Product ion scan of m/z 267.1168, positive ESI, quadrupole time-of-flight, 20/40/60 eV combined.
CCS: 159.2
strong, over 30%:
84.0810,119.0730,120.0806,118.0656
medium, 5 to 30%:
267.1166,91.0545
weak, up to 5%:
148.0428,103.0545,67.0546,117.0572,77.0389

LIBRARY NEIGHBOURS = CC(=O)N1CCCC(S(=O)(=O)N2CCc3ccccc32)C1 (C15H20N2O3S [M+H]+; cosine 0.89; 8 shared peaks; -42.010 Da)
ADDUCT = [M+H]+
FORMULA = C13H18N2O2S
SMILES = O=S(=O)(C1CCCNC1)N1CCc2ccccc21
